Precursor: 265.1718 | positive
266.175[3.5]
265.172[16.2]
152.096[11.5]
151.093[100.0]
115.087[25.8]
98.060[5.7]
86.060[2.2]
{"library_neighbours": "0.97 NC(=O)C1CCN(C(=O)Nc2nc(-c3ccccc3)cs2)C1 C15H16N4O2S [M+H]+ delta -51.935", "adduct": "[M+H]+", "candidate_formulas": "C15H21FN2O (+2.8 ppm), C14H26ClFO (-4.2 ppm), C15H24N2S (-5.7 ppm), C18H20N2 (+7.1 ppm), C12H25FN2OS (-10.0 ppm); 10 CHNOPSFCl formulas within 10 ppm", "formula": "C15H21FN2O", "smiles": "Cc1cc(C(C)NC(=O)C2CCNC2)cc(C)c1F", "instrument": "Bruker timsTOF Pro 2", "collision_energy": "20 eV", "ccs": "173.3"}
